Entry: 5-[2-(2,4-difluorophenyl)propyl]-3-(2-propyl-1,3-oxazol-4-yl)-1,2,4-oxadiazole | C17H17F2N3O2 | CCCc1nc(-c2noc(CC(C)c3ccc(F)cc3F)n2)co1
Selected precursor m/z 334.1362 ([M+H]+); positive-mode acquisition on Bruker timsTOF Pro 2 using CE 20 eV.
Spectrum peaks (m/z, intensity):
334.137 (80), 237.084 (6), 194.080 (3), 183.062 (4), 155.067 (2), 152.082 (63), 141.051 (100), 127.036 (2), 83.025 (7)
